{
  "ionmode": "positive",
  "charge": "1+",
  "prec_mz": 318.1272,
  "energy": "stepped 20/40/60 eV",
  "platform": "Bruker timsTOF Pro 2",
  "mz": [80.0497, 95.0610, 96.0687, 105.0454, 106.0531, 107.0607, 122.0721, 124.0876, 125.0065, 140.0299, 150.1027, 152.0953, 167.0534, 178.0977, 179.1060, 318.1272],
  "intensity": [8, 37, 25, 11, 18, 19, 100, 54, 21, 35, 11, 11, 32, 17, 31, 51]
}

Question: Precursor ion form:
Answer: [M+H]+
Question: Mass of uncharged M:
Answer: 317.1198
Question: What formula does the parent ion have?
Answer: C16H20N3O2S+
Question: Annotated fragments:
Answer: 167.0534 C9H11OS+, 125.0065 C6H5OS+, 124.0876 C6H10N3+, 122.0721 C6H8N3+, 107.0607 C6H7N2+, 106.0531 C6H6N2+, 96.0687 C5H8N2+, 95.0610 C5H7N2+
Question: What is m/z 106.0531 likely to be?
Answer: C6H6N2+
Question: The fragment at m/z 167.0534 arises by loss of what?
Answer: C7H9N3O
Question: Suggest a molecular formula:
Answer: C16H19N3O2S
Question: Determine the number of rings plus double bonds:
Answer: 9
Question: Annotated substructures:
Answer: amide, thioether, benzene ring, pyrazole
Question: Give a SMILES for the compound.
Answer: CSc1ccc(OC(C)C(=O)N2CCc3[nH]ncc3C2)cc1
